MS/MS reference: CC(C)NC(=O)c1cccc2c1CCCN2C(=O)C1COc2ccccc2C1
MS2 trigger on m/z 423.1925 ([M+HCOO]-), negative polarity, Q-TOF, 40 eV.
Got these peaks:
below 5%: 133.065 [C9H9O-] / 377.180. 5-30%: 107.051 [C7H7O-] / 217.137 [C13H17N2O-]. above 30% of base peak: 292.135 [C19H18NO2-].
